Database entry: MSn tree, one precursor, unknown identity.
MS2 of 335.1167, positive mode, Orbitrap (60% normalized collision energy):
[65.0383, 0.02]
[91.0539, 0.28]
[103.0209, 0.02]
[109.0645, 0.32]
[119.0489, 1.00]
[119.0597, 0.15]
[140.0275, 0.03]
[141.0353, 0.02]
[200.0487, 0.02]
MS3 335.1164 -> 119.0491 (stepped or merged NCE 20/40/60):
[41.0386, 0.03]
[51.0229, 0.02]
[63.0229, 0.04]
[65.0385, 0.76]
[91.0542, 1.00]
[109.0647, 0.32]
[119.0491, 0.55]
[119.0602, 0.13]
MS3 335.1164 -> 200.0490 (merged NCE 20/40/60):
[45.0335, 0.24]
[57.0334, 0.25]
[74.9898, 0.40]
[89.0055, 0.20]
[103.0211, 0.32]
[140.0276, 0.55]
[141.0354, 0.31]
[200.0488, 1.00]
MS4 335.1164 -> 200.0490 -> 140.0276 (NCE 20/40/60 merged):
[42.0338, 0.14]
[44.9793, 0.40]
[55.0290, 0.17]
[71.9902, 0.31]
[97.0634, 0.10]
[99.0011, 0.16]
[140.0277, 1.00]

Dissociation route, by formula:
C15H19N4O3S+ -(C7H12N4O2S)-> C8H7O+
C15H19N4O3S+ -(C8H9NO)-> C7H10N3O2S+ -(C2H4O2)-> C5H6N3S+
Q: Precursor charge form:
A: [M+H]+
Q: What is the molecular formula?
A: C15H18N4O3S
Q: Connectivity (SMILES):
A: COC(=O)CSc1nnc(CNC(=O)c2cccc(C)c2)n1C
